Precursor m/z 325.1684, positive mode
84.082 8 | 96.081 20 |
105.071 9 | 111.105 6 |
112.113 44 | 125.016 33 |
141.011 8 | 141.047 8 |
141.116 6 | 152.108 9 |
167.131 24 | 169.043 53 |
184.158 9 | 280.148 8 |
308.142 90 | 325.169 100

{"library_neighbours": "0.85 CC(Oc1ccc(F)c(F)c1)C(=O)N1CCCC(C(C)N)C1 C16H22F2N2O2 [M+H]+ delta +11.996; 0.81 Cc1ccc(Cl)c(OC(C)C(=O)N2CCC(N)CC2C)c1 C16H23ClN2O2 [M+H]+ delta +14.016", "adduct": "[M+H]+", "formula": "C17H25ClN2O2", "precursor_ion": "C17H26ClN2O2+", "fragments": "308.142 C17H23ClNO2+, 169.043 C9H10ClO+, 167.131 C10H17NO+, 125.016 C7H6Cl+, 112.113 C7H14N+", "smiles": "CC(Oc1ccc(Cl)cc1C)C(=O)N1CCCC(C(C)N)C1", "instrument": "Bruker timsTOF Pro 2", "collision_energy": "stepped 20/40/60 eV", "ccs": "169.4"}
